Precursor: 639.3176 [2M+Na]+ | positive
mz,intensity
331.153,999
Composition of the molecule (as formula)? C18H20N4O
Key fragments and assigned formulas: 331.153 C18H20N4NaO+
Which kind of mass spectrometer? Bruker timsTOF Pro 2
Energy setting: 20/40/60 eV combined
Collision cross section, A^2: 268.6
